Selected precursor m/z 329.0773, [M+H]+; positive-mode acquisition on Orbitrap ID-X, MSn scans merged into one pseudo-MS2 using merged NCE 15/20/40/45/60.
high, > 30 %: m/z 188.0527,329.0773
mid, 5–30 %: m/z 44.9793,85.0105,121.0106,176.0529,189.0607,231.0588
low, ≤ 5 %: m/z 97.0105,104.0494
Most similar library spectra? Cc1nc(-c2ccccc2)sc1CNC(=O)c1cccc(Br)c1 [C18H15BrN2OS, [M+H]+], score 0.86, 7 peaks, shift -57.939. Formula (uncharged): C17H16N2OS2. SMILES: Cc1nc(-c2ccccc2)sc1CNC(=O)Cc1cccs1.
